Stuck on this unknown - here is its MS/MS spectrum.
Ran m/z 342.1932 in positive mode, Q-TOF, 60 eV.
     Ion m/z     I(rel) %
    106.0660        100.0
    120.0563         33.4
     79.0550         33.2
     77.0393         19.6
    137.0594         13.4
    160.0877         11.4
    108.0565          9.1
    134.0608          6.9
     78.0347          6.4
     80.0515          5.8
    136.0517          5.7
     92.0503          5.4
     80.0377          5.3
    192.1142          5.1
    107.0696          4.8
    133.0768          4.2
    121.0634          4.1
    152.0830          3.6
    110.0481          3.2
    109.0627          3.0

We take [M+H]+, so the intact neutral weighs 342.1932 - 1.0073 = 341.1859 Da.
formula_candidates=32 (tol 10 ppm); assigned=C18H23N5O2; error=+2.2 ppm; rdbe=10
Proposed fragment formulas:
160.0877 C9H10N3+, loss of C9H14N2O2
134.0608 C8H8NO+, loss of C10H16N4O
120.0563 C6H6N3+, loss of C12H18N2O2
108.0565 C5H6N3+, loss of C13H18N2O2
106.0660 C7H8N+, loss of C11H16N4O2
80.0515 C5H6N+, loss of C13H18N4O2
79.0550 C6H7+, loss of C12H17N5O2
78.0347 C5H4N+, loss of C13H20N4O2
77.0393 C6H5+, loss of C12H19N5O2
Observed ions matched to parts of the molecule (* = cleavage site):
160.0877 *CC1CC(*)CN1c1ccncn1
134.0608 *C(=O)c1cccn1C1CC1
108.0565 *CN(*)c1ccncn1
106.0660 *c1cccn1C1CC1
Structure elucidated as COC1CC(CNC(=O)c2cccn2C2CC2)N(c2ccncn2)C1; its formula is C18H23N5O2.
